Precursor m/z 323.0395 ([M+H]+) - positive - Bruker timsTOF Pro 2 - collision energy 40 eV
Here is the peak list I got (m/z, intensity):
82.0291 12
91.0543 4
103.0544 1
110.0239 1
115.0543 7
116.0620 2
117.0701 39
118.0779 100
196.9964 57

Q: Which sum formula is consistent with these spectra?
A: C14H15BrN2O2
Q: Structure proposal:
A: C(C(=O)NCCc1cccc(Br)c1C)c1ccon1
